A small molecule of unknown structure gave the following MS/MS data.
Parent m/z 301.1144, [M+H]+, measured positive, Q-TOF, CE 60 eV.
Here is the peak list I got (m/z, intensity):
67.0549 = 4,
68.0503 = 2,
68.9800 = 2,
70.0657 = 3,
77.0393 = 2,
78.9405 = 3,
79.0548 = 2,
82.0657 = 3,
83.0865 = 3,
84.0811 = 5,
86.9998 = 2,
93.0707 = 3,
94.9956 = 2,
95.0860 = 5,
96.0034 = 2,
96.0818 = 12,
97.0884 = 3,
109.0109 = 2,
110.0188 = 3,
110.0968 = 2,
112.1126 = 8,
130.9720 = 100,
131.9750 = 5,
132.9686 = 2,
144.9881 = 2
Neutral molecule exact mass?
300.1063
Precursor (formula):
C14H22ClN2OS+
Base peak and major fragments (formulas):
130.9720 C5H4ClS+; 112.1126 C7H14N+; 96.0818 C6H10N+
Fragment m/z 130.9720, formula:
C5H4ClS+
From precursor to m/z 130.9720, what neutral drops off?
C9H18N2O
Do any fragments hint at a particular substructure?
84.0811 = tetrahydropyridinium (piperidine type)
Suggest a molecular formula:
C14H21ClN2OS
Rings/DBs:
5
Detected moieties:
amide; primary amine; piperidine; thiophene; aryl chloride
What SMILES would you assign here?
CC1CCCN(C(=O)CCc2cc(Cl)cs2)C1CN
